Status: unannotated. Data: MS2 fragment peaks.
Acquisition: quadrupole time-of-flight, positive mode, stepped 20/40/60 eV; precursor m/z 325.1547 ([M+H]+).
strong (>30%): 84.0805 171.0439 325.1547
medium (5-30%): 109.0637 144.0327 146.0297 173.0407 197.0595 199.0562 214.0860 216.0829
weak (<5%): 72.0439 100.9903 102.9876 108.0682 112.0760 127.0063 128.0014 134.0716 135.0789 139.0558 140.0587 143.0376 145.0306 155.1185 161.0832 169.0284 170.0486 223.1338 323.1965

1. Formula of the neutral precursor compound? C14H21ClN6O
2. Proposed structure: Nc1ncnc(N2CCN(C3CCCCNC3=O)CC2)c1Cl
3. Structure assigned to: 3-[4-(6-amino-5-chloropyrimidin-4-yl)piperazin-1-yl]azepan-2-one
